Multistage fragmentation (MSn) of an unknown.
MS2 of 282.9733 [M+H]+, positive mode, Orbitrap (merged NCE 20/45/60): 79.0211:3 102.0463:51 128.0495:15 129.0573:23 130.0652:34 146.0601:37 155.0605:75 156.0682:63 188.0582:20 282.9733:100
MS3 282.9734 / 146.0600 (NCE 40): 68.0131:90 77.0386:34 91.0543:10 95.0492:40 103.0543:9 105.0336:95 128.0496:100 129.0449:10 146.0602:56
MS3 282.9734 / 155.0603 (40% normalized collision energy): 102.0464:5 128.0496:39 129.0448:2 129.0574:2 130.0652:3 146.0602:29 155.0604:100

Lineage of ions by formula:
C10H8IN2+, minus HI gives C10H7N2+
FORMULA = C10H7IN2
NAME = 4-iodo-6-phenylpyrimidine
SMILES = c1ccccc1-c1cc(I)ncn1
